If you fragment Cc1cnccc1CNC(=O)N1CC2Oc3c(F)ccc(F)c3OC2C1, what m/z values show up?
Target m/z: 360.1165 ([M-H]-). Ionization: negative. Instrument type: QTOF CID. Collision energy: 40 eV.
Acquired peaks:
strong (>30%): 145.010
medium (5-30%): 97.009
weak (<5%): 212.051
